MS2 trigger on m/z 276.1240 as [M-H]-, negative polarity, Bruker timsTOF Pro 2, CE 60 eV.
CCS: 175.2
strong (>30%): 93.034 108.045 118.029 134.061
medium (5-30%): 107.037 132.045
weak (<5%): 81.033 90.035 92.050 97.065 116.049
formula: C15H19NO4
groups: carboxylic acid; amide; benzene ring
name: 5-(3,4-dihydro-2H-1,4-benzoxazin-4-yl)-3,3-dimethyl-5-oxopentanoic acid
smiles: N1(C(=O)CC(C)(C)CC(=O)O)CCOc2ccccc21
